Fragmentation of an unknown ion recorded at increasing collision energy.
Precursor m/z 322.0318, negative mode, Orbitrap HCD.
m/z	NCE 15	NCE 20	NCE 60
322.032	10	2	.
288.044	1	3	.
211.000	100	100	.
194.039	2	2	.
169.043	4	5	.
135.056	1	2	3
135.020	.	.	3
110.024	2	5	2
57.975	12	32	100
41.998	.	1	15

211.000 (C8H7N2OS2-) rules the low-energy spectrum, and 57.975 (CNS-) rules the high-energy one.
1. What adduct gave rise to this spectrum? [M-H]-
2. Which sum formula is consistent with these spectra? C13H13N3O3S2
3. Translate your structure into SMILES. Cc1sc(NC(=S)NC(=O)c2ccco2)c(C(N)=O)c1C
